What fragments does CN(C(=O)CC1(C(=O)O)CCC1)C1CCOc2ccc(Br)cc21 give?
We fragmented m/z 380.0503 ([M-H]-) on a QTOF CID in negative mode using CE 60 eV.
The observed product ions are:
strong (>30%): 124.041 [C6H6NO2-]
medium (5-30%): 78.919 [Br-] 111.009 [C5H3O3-] 126.092 [C7H12NO-] 96.047 [C5H6NO-]
weak (<5%): 93.036 [C6H5O-] 109.016 [C5H3NO2-] 240.003 [C10H11BrNO-]
CCS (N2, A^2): 180.8
